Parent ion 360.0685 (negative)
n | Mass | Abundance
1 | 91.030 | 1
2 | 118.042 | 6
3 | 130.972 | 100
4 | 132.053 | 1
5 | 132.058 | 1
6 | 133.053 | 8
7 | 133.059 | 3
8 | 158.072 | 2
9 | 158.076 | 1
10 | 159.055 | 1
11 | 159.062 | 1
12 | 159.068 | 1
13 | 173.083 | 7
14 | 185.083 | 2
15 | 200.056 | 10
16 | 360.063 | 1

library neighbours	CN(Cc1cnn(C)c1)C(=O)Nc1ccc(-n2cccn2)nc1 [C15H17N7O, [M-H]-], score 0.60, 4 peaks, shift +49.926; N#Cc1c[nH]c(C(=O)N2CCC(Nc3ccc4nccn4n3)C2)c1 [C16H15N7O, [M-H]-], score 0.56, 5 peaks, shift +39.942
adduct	[M-H]-
neutral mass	361.0764
formula	C16H16ClN5OS
fragments	200.056 C9H6N5O-; 173.083 C9H9N4-; 130.972 C5H4ClS-
smiles	Cc1csc(C(=O)N2CCC(Nc3ccc4nccn4n3)C2)c1Cl
name	1-(3-chloro-4-methylthiophene-2-carbonyl)-N-{imidazo[1,2-b]pyridazin-6-yl}pyrrolidin-3-amine
instrument	Bruker timsTOF Pro 2
collision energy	40 eV
ccs	198.7
